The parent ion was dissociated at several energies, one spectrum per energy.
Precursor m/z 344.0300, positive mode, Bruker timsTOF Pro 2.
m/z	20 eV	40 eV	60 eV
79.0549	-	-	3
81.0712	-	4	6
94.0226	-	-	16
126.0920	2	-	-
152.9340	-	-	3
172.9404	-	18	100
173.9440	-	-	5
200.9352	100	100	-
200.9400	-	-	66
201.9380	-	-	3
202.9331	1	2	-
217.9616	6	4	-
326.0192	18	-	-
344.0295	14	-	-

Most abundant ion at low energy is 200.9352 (C7H3BrFO+); at high energy it is 172.9404 (C6H3BrF+).
{"adduct": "[M+H]+", "formula": "C14H15BrFNO3", "smiles": "O=C(NC1CCC(C(=O)O)CC1)c1ccc(F)c(Br)c1", "name": "4-(3-bromo-4-fluorobenzamido)cyclohexane-1-carboxylic acid"}
